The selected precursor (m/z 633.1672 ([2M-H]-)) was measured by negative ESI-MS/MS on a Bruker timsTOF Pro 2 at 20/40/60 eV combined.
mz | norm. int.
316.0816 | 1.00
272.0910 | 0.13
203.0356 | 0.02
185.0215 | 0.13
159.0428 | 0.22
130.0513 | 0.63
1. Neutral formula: C14H14F3NO4
2. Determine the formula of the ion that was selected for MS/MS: C28H27F6N2O8-
3. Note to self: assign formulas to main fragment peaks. 159.0428 C8H6F3-, 130.0513 C5H8NO3-
4. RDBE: 7
5. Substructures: carboxylic acid; amide; benzene ring; morpholine; trifluoromethyl
6. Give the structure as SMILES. O=C(O)C1COCCN1C(=O)Cc1cccc(C(F)(F)F)c1
